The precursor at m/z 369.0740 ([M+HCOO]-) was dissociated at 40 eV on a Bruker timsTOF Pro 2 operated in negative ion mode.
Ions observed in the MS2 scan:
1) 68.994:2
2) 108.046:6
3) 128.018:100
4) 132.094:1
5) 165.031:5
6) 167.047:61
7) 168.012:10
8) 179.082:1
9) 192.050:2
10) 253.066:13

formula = C12H15F3N2O3S
groups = amide, alcohol, pyrrolidine, thiazole, trifluoromethyl
smiles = Cc1sc(=O)n(CC(=O)N2CCC(O)(C(F)(F)F)C2)c1C
